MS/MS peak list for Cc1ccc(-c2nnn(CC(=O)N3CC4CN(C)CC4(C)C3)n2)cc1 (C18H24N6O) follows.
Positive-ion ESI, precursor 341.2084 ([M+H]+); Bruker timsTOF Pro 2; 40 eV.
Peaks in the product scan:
<pre>
70.065|47 C4H8N+
79.054|8 C6H7+
82.065|16 C5H8N+
94.065|19 C6H8N+
96.081|75 C6H10N+
98.097|12 C6H12N+
108.081|100 C7H10N+
110.097|58 C7H12N+
118.065|10 C8H8N+
119.049|26 C8H7O+
122.096|24 C8H12N+
139.124|32 C8H15N2+
145.076|7 C9H9N2+
165.139|21 C10H17N2+
167.118|22 C9H15N2O+
194.129|9
</pre>
CCS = 185.7
